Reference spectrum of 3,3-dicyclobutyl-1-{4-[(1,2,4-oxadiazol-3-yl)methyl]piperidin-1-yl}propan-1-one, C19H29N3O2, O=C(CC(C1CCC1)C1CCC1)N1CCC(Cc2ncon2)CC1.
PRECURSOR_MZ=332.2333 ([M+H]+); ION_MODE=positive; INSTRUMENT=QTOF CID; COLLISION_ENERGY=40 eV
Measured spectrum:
| 194.093 | 2 | C9H12N3O2+
| 168.114 | 100 | C8H14N3O+
| 151.088 | 4 | C8H11N2O+
| 140.119 | 11 | C7H14N3+
| 123.093 | 9 | C7H11N2+
| 106.066 | 4 | C7H8N+
| 96.081 | 3 | C6H10N+
| 95.087 | 4 | C7H11+
| 94.066 | 2 | C6H8N+
| 82.067 | 10 | C5H8N+
| 81.071 | 18 | C6H9+
| 79.055 | 6 | C6H7+
Ion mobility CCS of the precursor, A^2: 183.8
